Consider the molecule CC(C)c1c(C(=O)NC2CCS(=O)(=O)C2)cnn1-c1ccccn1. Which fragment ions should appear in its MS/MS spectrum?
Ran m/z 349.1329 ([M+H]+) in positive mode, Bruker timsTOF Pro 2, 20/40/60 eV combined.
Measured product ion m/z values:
strong (>30%): 214.098 349.134
medium (5-30%): 78.034 145.040 146.074 172.051 186.103
weak (<5%): 117.058 143.073 159.093 169.076 170.073 171.079 188.119 196.087 199.074
CCS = 185.6
